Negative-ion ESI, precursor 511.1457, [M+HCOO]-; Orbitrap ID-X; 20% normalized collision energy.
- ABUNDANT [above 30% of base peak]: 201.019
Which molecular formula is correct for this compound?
C22H26O11
Main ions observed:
201.019 C11H5O4-
Chemical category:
Coumarins and derivatives / Furanocoumarins
Predicted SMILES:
CC(C)(OC1OC(CO)C(O)C(O)C1O)C(O)COc1c2ccoc2cc2oc(=O)ccc12
Reported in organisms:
Prangos pabularia
